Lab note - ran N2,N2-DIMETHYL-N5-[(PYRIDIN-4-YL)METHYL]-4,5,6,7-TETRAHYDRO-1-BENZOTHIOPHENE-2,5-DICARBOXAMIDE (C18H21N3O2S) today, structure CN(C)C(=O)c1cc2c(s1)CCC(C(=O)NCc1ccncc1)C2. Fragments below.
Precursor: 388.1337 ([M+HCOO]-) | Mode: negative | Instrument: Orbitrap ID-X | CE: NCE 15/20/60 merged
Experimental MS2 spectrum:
ABUNDANT: 44.9976 342.1280 [C18H20N3O2S-]
LESS ABUNDANT: 135.0266 163.0214 208.0791
LOW ABUNDANCE: 250.0768
